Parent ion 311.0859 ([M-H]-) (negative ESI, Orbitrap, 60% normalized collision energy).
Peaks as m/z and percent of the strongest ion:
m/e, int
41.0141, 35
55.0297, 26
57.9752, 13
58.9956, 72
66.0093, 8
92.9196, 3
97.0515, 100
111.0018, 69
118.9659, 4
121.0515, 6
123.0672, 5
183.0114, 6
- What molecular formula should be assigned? C10H16N8S2
- In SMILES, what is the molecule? CN=C(NC#N)NCCSCc1csc(N=C(N)N)n1
- Best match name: Tiotidine
